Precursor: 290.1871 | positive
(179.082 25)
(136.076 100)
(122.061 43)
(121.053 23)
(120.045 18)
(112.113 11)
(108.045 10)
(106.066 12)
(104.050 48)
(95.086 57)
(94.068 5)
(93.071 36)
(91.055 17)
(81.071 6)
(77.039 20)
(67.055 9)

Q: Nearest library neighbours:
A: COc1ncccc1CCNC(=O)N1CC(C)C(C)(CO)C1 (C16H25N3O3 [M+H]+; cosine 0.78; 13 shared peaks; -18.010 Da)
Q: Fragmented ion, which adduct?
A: [M+H]+
Q: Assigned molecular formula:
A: C16H23N3O2
Q: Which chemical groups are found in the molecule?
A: methoxy; urea; pyridine
Q: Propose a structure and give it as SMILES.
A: COc1ncccc1CCNC(=O)N1CC(CC2CC2)C1
Q: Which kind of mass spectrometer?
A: Bruker timsTOF Pro 2
Q: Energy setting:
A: 40 eV
Q: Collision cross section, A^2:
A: 172.4
